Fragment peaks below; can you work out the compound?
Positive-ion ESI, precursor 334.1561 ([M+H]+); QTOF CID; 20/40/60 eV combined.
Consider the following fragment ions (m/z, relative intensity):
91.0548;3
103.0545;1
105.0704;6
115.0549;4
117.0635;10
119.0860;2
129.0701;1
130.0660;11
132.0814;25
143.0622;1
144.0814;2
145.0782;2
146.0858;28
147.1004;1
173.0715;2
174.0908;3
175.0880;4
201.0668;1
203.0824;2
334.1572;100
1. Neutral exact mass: 333.1477
2. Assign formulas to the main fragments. 146.0858 C9H10N2+, 132.0814 C9H10N+, 130.0660 C9H8N+, 115.0549 C9H7+, 105.0704 C8H9+
3. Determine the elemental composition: C20H19N3O2
4. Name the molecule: 8-methyl-3-[2-oxo-2-(1,2,3,4-tetrahydroisoquinolin-2-yl)ethyl]-3,4-dihydroquinazolin-4-one
5. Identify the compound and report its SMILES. C(=O)(Cn1cnc2c(C)cccc2c1=O)N1CCc2ccccc2C1
